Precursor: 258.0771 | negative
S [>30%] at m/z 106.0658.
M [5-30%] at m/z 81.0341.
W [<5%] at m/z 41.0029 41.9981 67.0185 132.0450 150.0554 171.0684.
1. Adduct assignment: [M-H]-
2. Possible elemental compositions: C14H13NO4 (-0.3 ppm), C7H13N7O2S (-3.0 ppm), C9H14ClN5O2 (+3.0 ppm), C11H14FNO5 (-4.7 ppm); 13 CHNOPSFCl formulas within 5 ppm
3. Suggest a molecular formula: C14H13NO4
4. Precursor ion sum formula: C14H12NO4-
5. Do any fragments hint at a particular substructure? 41.9981 = cyanate
6. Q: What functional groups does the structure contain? carboxylic acid; amide; benzene ring; furan
7. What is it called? 2-methyl-4-(2-methylfuran-3-amido)benzoic acid
8. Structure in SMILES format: Cc1cc(NC(=O)c2ccoc2C)ccc1C(=O)O
9. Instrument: Orbitrap ID-X
10. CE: NCE 60%
